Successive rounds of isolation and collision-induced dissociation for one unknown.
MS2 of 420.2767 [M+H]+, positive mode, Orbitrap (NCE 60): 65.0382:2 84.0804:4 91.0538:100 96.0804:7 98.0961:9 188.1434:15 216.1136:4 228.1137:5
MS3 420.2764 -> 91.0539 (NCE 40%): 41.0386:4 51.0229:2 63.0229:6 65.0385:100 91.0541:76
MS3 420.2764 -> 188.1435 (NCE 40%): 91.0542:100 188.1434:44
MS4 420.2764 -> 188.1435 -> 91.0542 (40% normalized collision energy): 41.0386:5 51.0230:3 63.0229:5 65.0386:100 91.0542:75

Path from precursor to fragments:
C25H34N5O+ -(C18H27N5O)-> C7H7+
C25H34N5O+ -(C12H16N4O)-> C13H18N+ -(C6H11N)-> C7H7+
1. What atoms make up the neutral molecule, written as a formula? C25H33N5O
2. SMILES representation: C(c1ccccc1)N1CCC(CN2CC(C)CN(c3cccc(C(=N)N)c3)C2=O)CC1
